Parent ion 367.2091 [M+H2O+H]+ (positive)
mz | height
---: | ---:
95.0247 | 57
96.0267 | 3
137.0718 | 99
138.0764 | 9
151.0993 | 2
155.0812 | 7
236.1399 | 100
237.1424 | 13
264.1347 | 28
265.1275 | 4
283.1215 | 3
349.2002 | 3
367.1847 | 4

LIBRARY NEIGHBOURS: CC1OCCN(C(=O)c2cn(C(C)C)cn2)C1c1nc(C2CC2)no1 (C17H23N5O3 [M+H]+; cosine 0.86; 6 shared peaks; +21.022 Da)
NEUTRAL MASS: 348.1910
CANDIDATE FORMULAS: C16H24N6O3 (+0.8 ppm), C14H26F2N6S (+1.4 ppm), C14H23F3N6O (+7.8 ppm); 36 CHNOPSFCl formulas within 10 ppm
FORMULA: C16H24N6O3
PRECURSOR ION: C16H27N6O4+
SMILES: CCn1c(C2CC(OC)CN2C(=O)c2cn(C(C)C)cn2)n[nH]c1=O
INSTRUMENT: Bruker timsTOF Pro 2
COLLISION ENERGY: 20/40/60 eV combined
CCS: 266.8
